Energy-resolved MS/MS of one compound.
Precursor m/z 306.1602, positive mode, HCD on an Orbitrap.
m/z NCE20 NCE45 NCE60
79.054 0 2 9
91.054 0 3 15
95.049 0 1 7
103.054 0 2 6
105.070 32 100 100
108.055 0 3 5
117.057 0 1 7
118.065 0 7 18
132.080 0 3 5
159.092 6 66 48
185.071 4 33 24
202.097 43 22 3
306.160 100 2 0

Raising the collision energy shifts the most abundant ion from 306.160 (C19H20N3O+) to 105.070 (C8H9+).
Adduct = [M+H]+
Fragments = 202.097 C11H12N3O+, 185.071 C11H9N2O+, 159.092 C10H11N2+, 118.065 C8H8N+, 105.070 C8H9+, 91.054 C7H7+
Formula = C19H19N3O
Smiles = Cc1cc(C(=O)NC(C)c2ccccc2)n(-c2ccccc2)n1
